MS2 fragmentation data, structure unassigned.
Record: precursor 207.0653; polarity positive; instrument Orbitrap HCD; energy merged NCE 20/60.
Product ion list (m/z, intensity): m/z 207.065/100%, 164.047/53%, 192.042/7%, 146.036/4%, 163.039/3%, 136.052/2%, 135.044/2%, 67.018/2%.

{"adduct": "[M+H]+", "neutral_mass": "206.0579", "precursor_ion": "C11H11O4+", "fragments": "192.042 C10H8O4+, 164.047 C9H8O3+, 163.039 C9H7O3+, 146.036 C9H6O2+", "neutral_losses": "CH3 (a methyl radical) to 192.042", "formula": "C11H10O4", "rdbe": "7", "class": "Benzopyrans", "np_class": "Polyketides / Chromanes", "groups": "phenol; methoxy; benzene ring", "smiles": "COc1cc(O)c2c(=O)cc(C)oc2c1", "name": "Eugenin", "reported_from": "Syzygium aromaticum, Harrisonia perforata, among others"}
